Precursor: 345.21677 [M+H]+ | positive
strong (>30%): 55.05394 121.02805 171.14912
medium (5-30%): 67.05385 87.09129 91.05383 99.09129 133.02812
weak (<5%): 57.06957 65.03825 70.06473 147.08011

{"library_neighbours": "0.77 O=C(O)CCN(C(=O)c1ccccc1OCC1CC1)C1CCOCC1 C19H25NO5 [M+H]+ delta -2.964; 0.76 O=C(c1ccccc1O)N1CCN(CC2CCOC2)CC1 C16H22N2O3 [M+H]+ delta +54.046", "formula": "C20H28N2O3", "groups": "amide; tertiary amine; benzene ring; piperazine", "smiles": "O=C(c1ccccc1OCC1CC1)N1CCN(C2CCOCC2)CC1", "instrument": "Orbitrap ID-X", "collision_energy": "60% (normalized)"}
